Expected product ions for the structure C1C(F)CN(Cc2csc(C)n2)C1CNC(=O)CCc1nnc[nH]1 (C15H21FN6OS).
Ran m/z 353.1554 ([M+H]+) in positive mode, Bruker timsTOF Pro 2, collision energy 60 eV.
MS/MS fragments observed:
<mz>70.995 82.066 96.056 102.072 112.022 124.051 125.072 126.091 133.051 162.078</mz>
<intensity>0.75 0.04 0.24 0.05 1.00 0.06 0.22 0.04 0.04 0.05</intensity>
<label>"" "C5H8N+" "C4H6N3+" "C5H9FN+" "C5H6NS+" "C5H6N3O+" "C6H9N2O+" "C7H12NO+" "C6H5N4+" ""</label>
